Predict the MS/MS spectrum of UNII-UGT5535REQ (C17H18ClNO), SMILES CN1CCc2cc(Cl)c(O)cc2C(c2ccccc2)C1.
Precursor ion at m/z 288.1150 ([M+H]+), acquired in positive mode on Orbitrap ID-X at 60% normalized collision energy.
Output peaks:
44.050 53 C2H6N+
58.065 5 C3H8N+
91.054 100 C7H7+
105.070 13 C8H9+
115.054 7 C9H7+
129.070 5 C10H9+
141.010 10 C7H6ClO+
144.057 15
155.026 7 C8H8ClO+
179.026 6 C10H8ClO+
207.081 7 C15H11O+
222.104 5
